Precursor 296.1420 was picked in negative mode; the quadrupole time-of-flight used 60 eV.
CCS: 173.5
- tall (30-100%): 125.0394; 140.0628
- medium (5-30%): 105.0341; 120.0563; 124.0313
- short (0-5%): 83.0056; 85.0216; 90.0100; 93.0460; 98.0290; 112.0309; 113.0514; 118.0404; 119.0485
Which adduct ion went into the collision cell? [M-H]-
What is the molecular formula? C14H20FN3O3
Functional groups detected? carboxylic acid, aniline nitrogen, pyrimidine, aryl fluoride
Structural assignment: n1cnc(CC)c(F)c1NCC(C(=O)O)C1CCOCC1
